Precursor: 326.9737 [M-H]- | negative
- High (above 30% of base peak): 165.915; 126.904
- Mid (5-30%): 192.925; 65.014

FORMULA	C10H9IN4O
GROUPS	amide; pyridine; pyrazole
SMILES	O=C(NCc1ccccn1)c1[nH]ncc1I
NAME	4-iodo-N-(2-pyridinylmethyl)-1H-pyrazole-3-carboxamide
INSTRUMENT	Orbitrap ID-X
COLLISION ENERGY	NCE 60
